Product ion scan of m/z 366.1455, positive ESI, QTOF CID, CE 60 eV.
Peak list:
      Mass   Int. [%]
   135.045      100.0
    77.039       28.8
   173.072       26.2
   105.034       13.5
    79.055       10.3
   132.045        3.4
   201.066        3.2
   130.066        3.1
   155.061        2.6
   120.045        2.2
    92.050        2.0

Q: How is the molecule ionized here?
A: [M+H]+
Q: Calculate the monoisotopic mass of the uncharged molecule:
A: 365.1376
Q: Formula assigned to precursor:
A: C20H20N3O4+
Q: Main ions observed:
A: 173.072 C10H9N2O+, 135.045 C8H7O2+, 105.034 C7H5O+, 79.055 C6H7+, 77.039 C6H5+
Q: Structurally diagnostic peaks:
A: 135.045 = methylenedioxybenzyl or methoxybenzoyl; 77.039 = phenyl
Q: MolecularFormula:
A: C20H19N3O4
Q: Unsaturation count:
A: 13
Q: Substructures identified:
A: amide, benzene ring, pyrimidine
Q: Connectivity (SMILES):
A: CN(Cc1ccc2c(c1)OCO2)C(=O)CCc1nc2ccccc2c(=O)[nH]1
